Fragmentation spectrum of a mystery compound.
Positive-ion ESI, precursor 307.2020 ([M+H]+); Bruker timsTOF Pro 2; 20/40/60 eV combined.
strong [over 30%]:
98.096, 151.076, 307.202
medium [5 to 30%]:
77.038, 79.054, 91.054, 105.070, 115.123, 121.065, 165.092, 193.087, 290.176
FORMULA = C17H26N2O3
SMILES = COc1cc(CCC(=O)N2CCC(N)CC2C)cc(OC)c1
NAME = 1-(4-amino-2-methylpiperidin-1-yl)-3-(3,5-dimethoxyphenyl)propan-1-one
